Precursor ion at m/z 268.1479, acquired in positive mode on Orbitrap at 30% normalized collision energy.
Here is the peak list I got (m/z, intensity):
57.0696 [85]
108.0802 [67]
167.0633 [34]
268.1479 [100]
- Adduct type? [M+H]+
- Formula: C13H21N3OS
- Any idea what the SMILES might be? C1CC(c2cnc(NC(=O)C(C)(C)C)s2)CCN1
